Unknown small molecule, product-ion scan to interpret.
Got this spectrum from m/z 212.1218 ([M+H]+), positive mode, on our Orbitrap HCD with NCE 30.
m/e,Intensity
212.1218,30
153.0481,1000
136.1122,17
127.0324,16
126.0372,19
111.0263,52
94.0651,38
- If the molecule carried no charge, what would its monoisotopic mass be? 211.1143
- formula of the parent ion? C10H18N3S+
- Which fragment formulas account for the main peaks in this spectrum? 153.0481 C7H9N2S+
- m/z 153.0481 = C7H9N2S+
- How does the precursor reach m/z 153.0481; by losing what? C3H9N
- Provide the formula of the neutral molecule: C10H17N3S
- What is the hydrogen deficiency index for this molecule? 4
- Assign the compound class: Amines
- Functional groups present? secondary amine; thiazole
- Propose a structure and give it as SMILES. CCCNC1CCc2nc(N)sc2C1
- Name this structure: pramipexole
